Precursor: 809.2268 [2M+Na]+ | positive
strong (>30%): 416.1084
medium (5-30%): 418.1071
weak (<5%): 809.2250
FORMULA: C18H23N3O3S2
INSTRUMENT: Bruker timsTOF Pro 2
COLLISION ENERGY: 20 eV
CCS: 275.5
